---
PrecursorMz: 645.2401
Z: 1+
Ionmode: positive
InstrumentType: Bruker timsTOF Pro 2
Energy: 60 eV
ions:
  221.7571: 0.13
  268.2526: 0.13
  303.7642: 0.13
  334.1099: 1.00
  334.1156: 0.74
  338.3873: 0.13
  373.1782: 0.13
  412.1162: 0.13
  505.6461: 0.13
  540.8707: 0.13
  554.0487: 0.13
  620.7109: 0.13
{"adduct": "[2M+Na]+", "formula": "C15H16F3N3O"}
